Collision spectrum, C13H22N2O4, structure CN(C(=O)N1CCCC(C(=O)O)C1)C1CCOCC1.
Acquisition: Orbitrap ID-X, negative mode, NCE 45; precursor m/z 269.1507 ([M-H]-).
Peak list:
Mz = 225.1610, rel = 0.11
Mz = 110.0608, rel = 0.04
Mz = 96.0816, rel = 0.07
Mz = 84.0814, rel = 0.84
Mz = 82.0658, rel = 0.05
Mz = 73.0403, rel = 1.00
Mz = 56.0501, rel = 0.67
Mz = 41.9981, rel = 0.42
